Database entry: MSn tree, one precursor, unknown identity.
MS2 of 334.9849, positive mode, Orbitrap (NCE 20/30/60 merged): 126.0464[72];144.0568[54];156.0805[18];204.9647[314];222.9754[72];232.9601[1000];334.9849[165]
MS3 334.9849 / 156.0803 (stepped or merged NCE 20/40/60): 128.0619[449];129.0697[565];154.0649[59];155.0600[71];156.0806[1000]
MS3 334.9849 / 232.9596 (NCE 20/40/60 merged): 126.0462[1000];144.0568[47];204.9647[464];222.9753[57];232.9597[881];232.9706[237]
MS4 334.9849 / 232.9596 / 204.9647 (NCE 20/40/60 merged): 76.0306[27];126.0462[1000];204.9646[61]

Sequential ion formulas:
C14H12BrN2OS+, minus C3H6N2S gives C11H6BrO+, minus CO gives C10H6Br+
adduct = [M+H]+
formula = C14H11BrN2OS
smiles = c12cccc(Br)c1cccc2C(=O)NC1=NCCS1
